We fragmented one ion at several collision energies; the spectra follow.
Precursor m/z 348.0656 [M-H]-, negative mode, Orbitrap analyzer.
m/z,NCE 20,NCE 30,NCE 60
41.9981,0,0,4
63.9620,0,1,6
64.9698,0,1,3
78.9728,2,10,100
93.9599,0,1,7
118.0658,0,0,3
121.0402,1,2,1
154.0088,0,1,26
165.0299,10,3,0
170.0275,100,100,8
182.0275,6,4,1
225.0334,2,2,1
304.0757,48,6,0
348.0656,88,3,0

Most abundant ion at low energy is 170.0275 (C7H8NO2S-); at high energy it is 78.9728 (HNO2S-).
Peak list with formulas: 304.0757 C14H14N3O3S-, 170.0275 C7H8NO2S-, 78.9728 HNO2S-
Molecular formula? C15H15N3O5S
Deduced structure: NS(=O)(=O)c1ccc(CCNC(=O)c2ccnc(C(=O)O)c2)cc1
